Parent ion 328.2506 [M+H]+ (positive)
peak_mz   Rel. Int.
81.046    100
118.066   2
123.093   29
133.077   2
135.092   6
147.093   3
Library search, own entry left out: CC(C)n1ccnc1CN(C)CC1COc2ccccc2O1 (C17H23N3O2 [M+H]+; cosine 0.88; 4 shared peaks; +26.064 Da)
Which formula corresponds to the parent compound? C19H29N5
Peak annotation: 135.092 C8H11N2+; 123.093 C7H11N2+; 81.046 C4H5N2+
The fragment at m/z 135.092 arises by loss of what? C11H19N3
Detected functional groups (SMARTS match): tertiary amine, aniline nitrogen, benzene ring, piperazine, pyrazole
Connectivity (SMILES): CCCn1cc(CNc2cccc(N3CCN(CC)CC3)c2)cn1
Which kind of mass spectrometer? Bruker timsTOF Pro 2
Collision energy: 60 eV
CCS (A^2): 191.6
